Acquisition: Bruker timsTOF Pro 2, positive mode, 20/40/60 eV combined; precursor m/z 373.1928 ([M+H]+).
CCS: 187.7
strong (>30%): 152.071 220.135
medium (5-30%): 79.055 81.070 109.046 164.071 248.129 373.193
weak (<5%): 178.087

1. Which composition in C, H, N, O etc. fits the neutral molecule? C21H25FN2O3
2. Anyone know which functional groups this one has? amide; imide; benzene ring; aryl fluoride
3. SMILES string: CC(C)CC(C(=O)NCc1ccccc1F)N1C(=O)C2CC=CCC2C1=O
4. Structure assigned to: 2-(1,3-dioxo-2,3,3a,4,7,7a-hexahydro-1H-isoindol-2-yl)-N-[(2-fluorophenyl)methyl]-4-methylpentanamide
